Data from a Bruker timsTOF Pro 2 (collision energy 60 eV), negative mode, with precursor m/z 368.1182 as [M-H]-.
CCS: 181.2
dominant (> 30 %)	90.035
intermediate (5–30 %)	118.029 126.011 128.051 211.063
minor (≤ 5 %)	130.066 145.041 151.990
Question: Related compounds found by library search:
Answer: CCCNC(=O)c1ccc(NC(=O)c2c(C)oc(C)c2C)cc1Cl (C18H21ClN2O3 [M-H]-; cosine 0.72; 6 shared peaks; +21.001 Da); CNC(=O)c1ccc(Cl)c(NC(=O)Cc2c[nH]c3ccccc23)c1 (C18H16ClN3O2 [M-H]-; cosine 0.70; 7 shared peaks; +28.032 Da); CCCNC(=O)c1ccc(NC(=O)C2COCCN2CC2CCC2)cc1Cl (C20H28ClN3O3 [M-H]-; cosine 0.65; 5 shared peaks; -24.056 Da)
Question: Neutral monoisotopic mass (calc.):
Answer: 369.1244
Question: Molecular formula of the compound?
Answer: C20H20ClN3O2
Question: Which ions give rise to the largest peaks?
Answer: 128.051 C9H6N-, 126.011 C6H5ClN-, 90.035 C6H4N-
Question: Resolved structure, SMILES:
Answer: CC(C)NC(=O)c1ccc(Cl)c(NC(=O)Cc2c[nH]c3ccccc23)c1
